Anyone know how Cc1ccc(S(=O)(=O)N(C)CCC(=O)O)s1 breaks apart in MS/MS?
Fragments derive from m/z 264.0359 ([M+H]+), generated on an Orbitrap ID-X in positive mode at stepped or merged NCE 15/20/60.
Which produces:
STRONG at m/z 113.005 / 160.973 / 204.015.
MEDIUM at m/z 53.038 / 85.010 / 97.010.
WEAK at m/z 44.049 / 44.979.
